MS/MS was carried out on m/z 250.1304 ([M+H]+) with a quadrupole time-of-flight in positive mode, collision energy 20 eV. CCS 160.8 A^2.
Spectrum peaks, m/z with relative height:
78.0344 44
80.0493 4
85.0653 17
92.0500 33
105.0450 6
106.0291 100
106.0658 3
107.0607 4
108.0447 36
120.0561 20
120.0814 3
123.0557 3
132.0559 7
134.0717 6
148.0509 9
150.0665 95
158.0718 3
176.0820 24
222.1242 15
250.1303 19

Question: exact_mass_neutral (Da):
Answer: 249.1226
Question: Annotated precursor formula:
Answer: C11H16N5O2+
Question: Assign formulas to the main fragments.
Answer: 85.0653 C5H9O+; 80.0493 C5H6N+; 78.0344 C5H4N+
Question: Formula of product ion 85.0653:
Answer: C5H9O+
Question: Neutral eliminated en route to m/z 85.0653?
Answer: C6H7N5O
Question: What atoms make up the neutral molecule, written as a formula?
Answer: C11H15N5O2
Question: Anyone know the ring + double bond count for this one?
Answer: 7
Question: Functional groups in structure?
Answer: alcohol, pyridine
Question: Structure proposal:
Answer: CCOCC(O)Cn1nnnc1-c1ccccn1
